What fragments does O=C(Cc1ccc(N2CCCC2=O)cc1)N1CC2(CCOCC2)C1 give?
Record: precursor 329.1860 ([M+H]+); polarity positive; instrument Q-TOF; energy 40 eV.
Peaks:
Mz <- c(174.092, 202.087, 128.108, 106.066, 131.086, 110.097, 81.071)
y <- c(100, 18, 8, 5, 4, 3, 2)
